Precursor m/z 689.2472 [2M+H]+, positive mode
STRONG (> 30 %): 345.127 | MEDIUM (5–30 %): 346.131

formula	C18H20N2O3S
fragments	345.127 C18H21N2O3S+
instrument	Bruker timsTOF Pro 2
collision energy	20 eV
ccs	252.7
